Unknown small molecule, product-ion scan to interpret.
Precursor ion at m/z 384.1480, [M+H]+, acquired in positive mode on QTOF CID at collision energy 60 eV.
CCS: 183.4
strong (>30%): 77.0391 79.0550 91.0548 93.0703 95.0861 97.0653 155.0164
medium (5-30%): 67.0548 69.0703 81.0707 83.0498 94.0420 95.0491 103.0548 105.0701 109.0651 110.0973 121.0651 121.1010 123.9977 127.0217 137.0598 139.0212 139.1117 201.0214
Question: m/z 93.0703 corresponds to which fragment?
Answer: C7H9+
Question: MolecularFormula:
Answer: C18H25NO6S
Question: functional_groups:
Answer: carboxylic acid, methoxy, sulfonamide, benzene ring
Question: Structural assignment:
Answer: COc1ccc(S(=O)(=O)NC2C3CCCOC3C2(C)C)c(CC(=O)O)c1
